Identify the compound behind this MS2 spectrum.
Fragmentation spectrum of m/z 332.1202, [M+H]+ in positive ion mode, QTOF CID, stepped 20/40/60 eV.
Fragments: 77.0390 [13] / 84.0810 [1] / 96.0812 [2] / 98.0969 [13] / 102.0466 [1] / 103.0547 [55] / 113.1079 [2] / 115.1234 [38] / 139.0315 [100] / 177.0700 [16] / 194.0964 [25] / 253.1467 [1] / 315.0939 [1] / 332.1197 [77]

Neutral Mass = 331.1121
Precursor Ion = C14H23ClN3O2S+
Fragments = 139.0315 C8H8Cl+; 115.1234 C6H15N2+; 103.0547 C8H7+
Diagnostic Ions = 77.0390 = phenyl
Formula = C14H22ClN3O2S
Smiles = CC(c1ccccc1Cl)N1CCCC(CNS(N)(=O)=O)C1
